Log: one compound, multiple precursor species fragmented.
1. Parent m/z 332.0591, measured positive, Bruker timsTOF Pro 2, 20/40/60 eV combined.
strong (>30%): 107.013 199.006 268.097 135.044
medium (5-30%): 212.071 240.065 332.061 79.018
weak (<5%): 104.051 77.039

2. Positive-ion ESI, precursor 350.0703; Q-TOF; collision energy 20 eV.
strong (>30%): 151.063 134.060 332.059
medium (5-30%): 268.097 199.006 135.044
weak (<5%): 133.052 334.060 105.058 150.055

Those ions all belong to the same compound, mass 349.0624 from 332.0591 as [M+H-H2O]+; 349.0630 from 350.0703 as [M+H]+.
- What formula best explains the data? C16H15NO6S
- Formula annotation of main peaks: from the [M+H]+ precursor, 332.059 C16H14NO5S+; 199.006 C8H7O4S+; 151.063 C8H9NO2+; 135.044 C8H7O2+; 134.060 C8H8NO+
- Structure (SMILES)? CN(c1ccccc1C(=O)O)S(=O)(=O)c1cccc2c1OCCO2
- Compound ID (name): 2-(N-methyl-2,3-dihydro-1,4-benzodioxine-5-sulfonamido)benzoic acid
